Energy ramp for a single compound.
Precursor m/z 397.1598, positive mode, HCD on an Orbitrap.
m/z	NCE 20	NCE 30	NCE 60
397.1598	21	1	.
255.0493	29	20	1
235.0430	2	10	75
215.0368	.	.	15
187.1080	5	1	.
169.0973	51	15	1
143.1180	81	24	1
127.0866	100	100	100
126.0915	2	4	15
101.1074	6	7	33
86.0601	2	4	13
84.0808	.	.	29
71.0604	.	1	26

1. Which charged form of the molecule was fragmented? [M+H]+
2. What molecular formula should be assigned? C17H19F3N6O2
3. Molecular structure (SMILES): FC(F)(F)c1cccnc1-n1ccc(NC(=O)N2CCN(C(C)=O)CC2C)n1
4. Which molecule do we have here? 4-acetyl-2-methyl-N-{1-[3-(trifluoromethyl)pyridin-2-yl]-1H-pyrazol-3-yl}piperazine-1-carboxamide
